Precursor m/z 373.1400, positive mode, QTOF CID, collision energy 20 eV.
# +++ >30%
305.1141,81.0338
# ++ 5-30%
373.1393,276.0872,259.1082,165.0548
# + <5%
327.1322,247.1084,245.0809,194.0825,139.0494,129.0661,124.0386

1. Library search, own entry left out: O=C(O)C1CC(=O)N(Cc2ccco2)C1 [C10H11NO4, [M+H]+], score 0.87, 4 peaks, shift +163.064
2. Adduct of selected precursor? [M+H]+
3. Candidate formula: C19H20N2O6
4. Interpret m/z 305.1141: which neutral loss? C4H4O
5. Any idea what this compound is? 2-{3-[({1-[(furan-2-yl)methyl]-5-oxopyrrolidin-3-yl}formamido)methyl]phenoxy}acetic acid
6. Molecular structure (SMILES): o1cccc1CN1CC(C(=O)NCc2cccc(OCC(=O)O)c2)CC1=O
